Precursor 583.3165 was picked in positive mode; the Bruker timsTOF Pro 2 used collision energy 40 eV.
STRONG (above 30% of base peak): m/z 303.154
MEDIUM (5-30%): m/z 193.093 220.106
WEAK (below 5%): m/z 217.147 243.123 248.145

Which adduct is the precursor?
[2M+Na]+
What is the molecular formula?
C12H20N6O2
Known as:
1-[(1-cyclopropyl-1H-1,2,3,4-tetrazol-5-yl)methyl]-2-(methoxymethyl)pyrrolidine-2-carboxamide
Structure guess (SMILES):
COCC1(C(N)=O)CCCN1Cc1nnnn1C1CC1
